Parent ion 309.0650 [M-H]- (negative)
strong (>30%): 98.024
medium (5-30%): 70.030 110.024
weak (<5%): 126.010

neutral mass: 310.0720
candidate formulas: C7H14F4N4O3S (0.0 ppm), C14H15ClN2O4 (+0.8 ppm), C13H15F4O2P (-7.4 ppm); 65 CHNOPSFCl formulas within 10 ppm
formula: C14H15ClN2O4
groups: carboxylic acid; amide; lactam; benzene ring; aryl chloride
smiles: O=C(O)CCNC(=O)C1CC(=O)N(c2ccc(Cl)cc2)C1
instrument: Bruker timsTOF Pro 2
collision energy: 60 eV
ccs: 181.4
